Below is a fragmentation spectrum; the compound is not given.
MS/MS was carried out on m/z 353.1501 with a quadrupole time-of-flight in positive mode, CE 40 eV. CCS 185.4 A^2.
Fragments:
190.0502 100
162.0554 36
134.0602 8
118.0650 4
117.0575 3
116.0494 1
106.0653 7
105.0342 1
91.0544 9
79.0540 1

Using [M+H]+, the arithmetic 353.1501 - 1.0073 gives 352.1428 Da for M.
74 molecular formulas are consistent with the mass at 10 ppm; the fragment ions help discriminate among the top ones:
C13H20N8O2S -0.5 ppm, 100%
C20H20N2O4 +1.5 ppm, 100%
C17H21FN2O5 -1.8 ppm, 100%
C15H21ClN6O2 +3.9 ppm, 100%
Equal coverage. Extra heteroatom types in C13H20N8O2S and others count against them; C20H20N2O4 stands (+1.5 ppm, RDBE 12).
Explaining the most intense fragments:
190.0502 C10H8NO3+, loss of C10H13NO
162.0554 C9H8NO2+, loss of C11H13NO2
134.0602 C8H8NO+, loss of C12H13NO3
118.0650 C8H8N+, loss of C12H13NO4
117.0575 C8H7N+, loss of C12H14NO4
106.0653 C7H8N+, loss of C13H13NO4
91.0544 C7H7+, loss of C13H14N2O4
Cleaved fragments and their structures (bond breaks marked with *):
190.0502 *C(=O)c1cccc(N2CCOC2=O)c1
162.0554 *c1cccc(N2CCOC2=O)c1
Output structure c1ccc(C(=O)Nc2ccccc2OCC2CC2)cc1N1CCOC1=O, formula C20H20N2O4.
